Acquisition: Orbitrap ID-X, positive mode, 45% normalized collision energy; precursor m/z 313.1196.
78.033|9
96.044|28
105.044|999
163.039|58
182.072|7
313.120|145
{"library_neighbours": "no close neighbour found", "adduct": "[M+H]+", "formula": "C18H12N6", "rdbe": "16", "class": "Organoheterocyclic compounds > Pyridines and derivatives", "smiles": "c1ccc(-c2nc(-c3ccccn3)nc(-c3ccccn3)n2)nc1"}
